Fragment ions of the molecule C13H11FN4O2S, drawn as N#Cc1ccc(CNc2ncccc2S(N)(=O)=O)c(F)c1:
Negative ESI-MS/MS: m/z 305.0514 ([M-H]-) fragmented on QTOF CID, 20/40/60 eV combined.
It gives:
strong (>30%): 285.045
medium (5-30%): 100.020 79.982 305.052 120.026 221.083 194.073 93.046
Ion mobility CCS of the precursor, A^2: 167.0
